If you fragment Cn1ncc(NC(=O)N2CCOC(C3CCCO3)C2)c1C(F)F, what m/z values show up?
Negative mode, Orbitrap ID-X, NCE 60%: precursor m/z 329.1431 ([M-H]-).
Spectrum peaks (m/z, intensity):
High (30-100%): m/z 96.056; 107.012; 108.081; 173.047
